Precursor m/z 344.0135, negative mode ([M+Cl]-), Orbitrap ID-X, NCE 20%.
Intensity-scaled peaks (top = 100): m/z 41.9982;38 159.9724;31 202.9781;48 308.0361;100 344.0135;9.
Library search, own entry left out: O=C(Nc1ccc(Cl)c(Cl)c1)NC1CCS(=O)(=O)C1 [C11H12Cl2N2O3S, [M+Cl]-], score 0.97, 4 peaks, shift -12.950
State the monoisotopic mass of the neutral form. 309.0436
Formula: C14H13Cl2N3O
Which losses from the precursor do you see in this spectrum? ClH (hydrogen chloride) to 308.0361
Which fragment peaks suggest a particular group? 41.9982 = cyanate
In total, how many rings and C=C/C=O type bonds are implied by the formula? 9
Structure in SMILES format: O=C(NCCc1ccncc1)Nc1ccc(Cl)c(Cl)c1
